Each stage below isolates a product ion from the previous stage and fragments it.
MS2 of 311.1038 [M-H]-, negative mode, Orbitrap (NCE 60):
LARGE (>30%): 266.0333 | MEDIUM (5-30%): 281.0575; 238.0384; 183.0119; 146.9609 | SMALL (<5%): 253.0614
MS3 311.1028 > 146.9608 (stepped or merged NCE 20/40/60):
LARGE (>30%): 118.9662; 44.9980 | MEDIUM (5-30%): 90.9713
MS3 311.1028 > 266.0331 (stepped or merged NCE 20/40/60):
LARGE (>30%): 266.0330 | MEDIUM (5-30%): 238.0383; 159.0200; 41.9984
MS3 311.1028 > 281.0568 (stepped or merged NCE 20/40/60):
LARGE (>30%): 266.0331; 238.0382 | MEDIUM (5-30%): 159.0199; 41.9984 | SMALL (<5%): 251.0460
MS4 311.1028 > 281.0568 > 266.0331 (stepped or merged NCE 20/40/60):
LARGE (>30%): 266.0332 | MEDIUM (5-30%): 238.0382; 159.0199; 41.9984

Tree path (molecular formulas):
C17H15N2O4- -(C3H9)-> C14H6N2O4-
C17H15N2O4- -(C2H6)-> C15H9N2O4- -(CH3)-> C14H6N2O4-
Q: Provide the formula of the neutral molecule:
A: C17H16N2O4
Q: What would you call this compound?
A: N-[2-(3,4-dimethoxyphenyl)-1,3-benzoxazol-6-yl]acetamide
Q: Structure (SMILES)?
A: n1c(-c2ccc(OC)c(OC)c2)oc2cc(NC(C)=O)ccc12
